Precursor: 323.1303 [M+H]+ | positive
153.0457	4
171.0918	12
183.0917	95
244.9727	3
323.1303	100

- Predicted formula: C18H15FN4O
- Interpreted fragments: 183.0917 C12H11N2+, 171.0918 C11H11N2+, 153.0457 C7H6FN2O+
- Structure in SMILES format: O=C(c1ccc(F)cn1)N1CCc2c(cnn2-c2ccccc2)C1
- Which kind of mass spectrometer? Orbitrap ID-X
- Energy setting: NCE 20
